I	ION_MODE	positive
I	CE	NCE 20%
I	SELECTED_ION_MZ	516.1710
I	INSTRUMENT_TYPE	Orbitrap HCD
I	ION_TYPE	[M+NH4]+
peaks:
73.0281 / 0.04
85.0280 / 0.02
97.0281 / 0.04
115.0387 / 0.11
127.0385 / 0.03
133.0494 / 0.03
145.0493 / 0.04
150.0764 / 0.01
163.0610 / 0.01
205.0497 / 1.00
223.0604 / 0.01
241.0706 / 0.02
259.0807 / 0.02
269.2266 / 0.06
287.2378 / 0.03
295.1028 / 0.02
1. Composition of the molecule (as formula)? C22H26O13
2. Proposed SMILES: O=C(O)c1cc(OC2OC(COC3OCC(O)C(O)C3O)C(O)C(O)C2O)c2ccccc2c1O
